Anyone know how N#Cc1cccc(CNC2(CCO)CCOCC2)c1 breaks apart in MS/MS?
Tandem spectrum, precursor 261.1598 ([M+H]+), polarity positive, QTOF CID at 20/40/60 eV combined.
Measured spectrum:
low abundance, ≤ 5 %	83.050
less abundant, 5–30 %	261.161,111.081,99.081,91.055,89.039,79.055
abundant, > 30 %	133.077,116.050,93.071,81.071,77.039
